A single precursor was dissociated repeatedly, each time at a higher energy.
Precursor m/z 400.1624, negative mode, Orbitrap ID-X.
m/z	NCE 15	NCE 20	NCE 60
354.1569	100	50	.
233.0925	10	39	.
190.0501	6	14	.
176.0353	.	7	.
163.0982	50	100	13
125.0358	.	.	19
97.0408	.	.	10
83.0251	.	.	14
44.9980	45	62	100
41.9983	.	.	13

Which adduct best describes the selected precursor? [M+HCOO]-. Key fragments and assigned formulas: 354.1569 C18H20N5O3-, 233.0925 C12H13N2O3-, 190.0501 C10H8NO3-, 125.0358 C5H5N2O2-, 97.0408 C4H5N2O-, 83.0251 C3H3N2O-, 41.9983 CNO-. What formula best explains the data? C18H21N5O3. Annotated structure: COc1ccccc1C(=O)NCC(=O)N1CCn2c(nnc2C2CC2)C1.
